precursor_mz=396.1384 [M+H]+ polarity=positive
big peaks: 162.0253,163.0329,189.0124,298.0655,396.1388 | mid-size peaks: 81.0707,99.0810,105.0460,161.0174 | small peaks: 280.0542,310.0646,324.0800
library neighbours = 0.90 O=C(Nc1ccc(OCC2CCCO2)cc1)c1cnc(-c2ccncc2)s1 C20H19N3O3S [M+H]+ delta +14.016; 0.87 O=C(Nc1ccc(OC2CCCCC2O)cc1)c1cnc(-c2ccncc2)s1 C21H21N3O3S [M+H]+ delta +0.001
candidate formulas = C11H26ClN3O10 (+1.1 ppm), C21H21N3O3S (+1.9 ppm), C20H23ClFNO4 (+2.9 ppm), C19H23FNO5P (+3.4 ppm); 137 CHNOPSFCl formulas within 10 ppm
formula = C21H21N3O3S
fragments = 298.0655 C15H12N3O2S+, 280.0542 C15H10N3OS+, 189.0124 C9H5N2OS+, 163.0329 C8H7N2S+, 162.0253 C8H6N2S+, 161.0174 C8H5N2S+, 99.0810 C6H11O+, 81.0707 C6H9+
smiles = C(=O)(Nc1ccc(OCC2CCOCC2)cc1)c1cnc(-c2ccncc2)s1
name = N-{4-[(oxan-4-yl)methoxy]phenyl}-2-(pyridin-4-yl)-1,3-thiazole-5-carboxamide
instrument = Bruker timsTOF Pro 2
collision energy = 40 eV
ccs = 207.9
